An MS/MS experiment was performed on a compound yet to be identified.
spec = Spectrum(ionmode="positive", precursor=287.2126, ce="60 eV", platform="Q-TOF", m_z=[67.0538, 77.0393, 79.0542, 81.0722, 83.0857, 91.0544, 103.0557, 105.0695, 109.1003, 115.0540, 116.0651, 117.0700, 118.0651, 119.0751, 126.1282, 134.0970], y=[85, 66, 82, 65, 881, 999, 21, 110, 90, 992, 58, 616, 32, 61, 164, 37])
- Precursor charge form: [M+H]+
- Deduce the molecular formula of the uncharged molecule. C18H26N2O
- Molecular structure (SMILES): NC(CC1CCCCC1)C(=O)NC1CC1c1ccccc1
